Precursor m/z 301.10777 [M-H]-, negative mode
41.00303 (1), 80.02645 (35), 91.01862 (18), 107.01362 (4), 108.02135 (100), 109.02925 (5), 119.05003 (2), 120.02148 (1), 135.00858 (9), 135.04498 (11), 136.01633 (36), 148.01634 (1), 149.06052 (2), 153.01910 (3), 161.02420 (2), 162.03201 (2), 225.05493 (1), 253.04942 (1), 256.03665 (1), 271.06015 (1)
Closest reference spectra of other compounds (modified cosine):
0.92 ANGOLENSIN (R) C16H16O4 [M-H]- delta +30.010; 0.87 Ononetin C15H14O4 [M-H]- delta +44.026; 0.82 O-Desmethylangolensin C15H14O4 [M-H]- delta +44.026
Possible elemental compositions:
C17H18O5 (-1.2 ppm), C13H14F4N4 (-1.4 ppm), C18H22S2 (-4.1 ppm); 22 CHNOPSFCl formulas within 5 ppm
What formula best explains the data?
C17H18O5
Interpreted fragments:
136.01633 C7H4O3-; 135.04498 C8H7O2-; 135.00858 C7H3O3-; 109.02925 C6H5O2-; 108.02135 C6H4O2-; 107.01362 C6H3O2-; 91.01862 C6H3O-; 80.02645 C5H4O-
Any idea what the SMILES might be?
COc1cc(OC)cc(C(C)C(=O)c2ccc(O)cc2O)c1
Name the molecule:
1-(2,4-dihydroxyphenyl)-2-(3,5-dimethoxyphenyl)propan-1-one
MS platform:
Orbitrap ID-X
Which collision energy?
NCE 60%
